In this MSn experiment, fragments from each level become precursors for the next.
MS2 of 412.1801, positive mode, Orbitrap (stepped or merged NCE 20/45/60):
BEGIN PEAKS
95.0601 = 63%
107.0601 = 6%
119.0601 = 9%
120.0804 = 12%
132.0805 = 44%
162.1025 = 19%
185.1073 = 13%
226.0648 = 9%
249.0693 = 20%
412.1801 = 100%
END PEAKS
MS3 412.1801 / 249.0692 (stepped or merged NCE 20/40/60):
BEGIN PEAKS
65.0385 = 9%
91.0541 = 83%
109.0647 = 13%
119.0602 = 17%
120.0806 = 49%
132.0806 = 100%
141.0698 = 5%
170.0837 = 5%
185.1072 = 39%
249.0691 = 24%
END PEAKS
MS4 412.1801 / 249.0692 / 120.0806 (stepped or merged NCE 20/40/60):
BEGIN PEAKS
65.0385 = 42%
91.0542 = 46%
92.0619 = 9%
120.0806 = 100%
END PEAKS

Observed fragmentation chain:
C21H26N5O2S+, minus C9H13N3 gives C12H13N2O2S+, minus C4H3NO2S gives C8H10N+
adduct: [M+H]+
formula: C21H25N5O2S
smiles: Cc1ccc(-n2nc(C)c(S(=O)(=O)N3CCN(c4ccccn4)CC3)c2C)cc1
name: 1-{[3,5-DIMETHYL-1-(4-METHYLPHENYL)-1H-PYRAZOL-4-YL]SULFONYL}-4-(PYRIDIN-2-YL)PIPERAZINE
